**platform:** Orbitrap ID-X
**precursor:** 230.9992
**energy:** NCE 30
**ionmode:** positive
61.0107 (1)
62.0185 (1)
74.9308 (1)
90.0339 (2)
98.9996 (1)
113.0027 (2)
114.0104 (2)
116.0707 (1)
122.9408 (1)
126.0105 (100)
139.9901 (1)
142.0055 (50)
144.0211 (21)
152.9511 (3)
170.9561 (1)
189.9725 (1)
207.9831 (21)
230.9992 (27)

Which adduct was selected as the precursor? [M+H]+
Q: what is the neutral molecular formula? C8H7ClN2O2S
What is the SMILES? CC1=NS(=O)(=O)c2cc(Cl)ccc2N1
Chemical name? diazoxide
